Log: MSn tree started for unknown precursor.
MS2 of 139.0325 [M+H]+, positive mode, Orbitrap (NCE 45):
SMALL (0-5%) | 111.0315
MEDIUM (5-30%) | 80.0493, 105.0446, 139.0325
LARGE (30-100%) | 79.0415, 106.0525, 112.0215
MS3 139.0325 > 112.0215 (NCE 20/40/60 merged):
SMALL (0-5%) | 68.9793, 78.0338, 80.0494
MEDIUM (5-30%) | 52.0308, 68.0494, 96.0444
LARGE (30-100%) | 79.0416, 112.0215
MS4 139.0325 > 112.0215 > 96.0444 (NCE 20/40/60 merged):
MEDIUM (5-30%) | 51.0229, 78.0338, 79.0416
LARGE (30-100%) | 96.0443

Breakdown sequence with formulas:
C6H7N2S+ -(CHN)-> C5H6NS+
Q: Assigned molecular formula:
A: C6H6N2S
Q: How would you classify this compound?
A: Pyridines and derivatives
Q: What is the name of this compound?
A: Thioisonicotinamide
Q: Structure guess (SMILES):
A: NC(=S)c1ccncc1
